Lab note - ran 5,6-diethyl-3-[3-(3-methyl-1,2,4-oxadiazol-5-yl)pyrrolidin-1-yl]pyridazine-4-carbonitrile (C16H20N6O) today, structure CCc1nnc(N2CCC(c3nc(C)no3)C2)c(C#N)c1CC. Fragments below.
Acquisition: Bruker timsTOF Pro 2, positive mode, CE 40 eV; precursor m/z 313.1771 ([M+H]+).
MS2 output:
{"peak_list": [[132.0590, 6.9], [158.0706, 6.8, "C9H8N3+"], [173.0864, 6.9], [177.1140, 16.5, "C9H13N4+"], [185.0842, 8.0, "C10H9N4+"], [186.0940, 6.4], [189.1138, 45.7, "C10H13N4+"], [199.0982, 12.6, "C11H11N4+"], [201.1137, 7.9, "C11H13N4+"], [203.0931, 7.7], [212.1174, 15.2, "C13H14N3+"], [213.1153, 11.6, "C12H13N4+"], [214.1214, 8.5], [223.0985, 8.1], [229.1452, 37.3, "C13H17N4+"], [239.1293, 100.0], [256.1562, 5.5, "C14H18N5+"], [257.1405, 32.3, "C14H17N4O+"], [313.1783, 5.8, "C16H21N6O+"]]}
CCS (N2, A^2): 177.2
